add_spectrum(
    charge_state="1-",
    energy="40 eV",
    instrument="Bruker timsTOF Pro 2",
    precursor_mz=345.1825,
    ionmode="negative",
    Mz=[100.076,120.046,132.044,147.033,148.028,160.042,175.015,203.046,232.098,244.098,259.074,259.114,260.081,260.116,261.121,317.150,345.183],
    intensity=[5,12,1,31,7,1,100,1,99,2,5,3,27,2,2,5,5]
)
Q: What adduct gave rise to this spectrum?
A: [M-H]-
Q: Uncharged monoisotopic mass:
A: 346.1893
Q: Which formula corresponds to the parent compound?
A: C19H26N2O4
Q: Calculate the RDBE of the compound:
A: 8
Q: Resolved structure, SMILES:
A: C1COCCC1C(=O)Nc1ccc2c(c1)N(C(=O)C(C)(C)C)CCO2
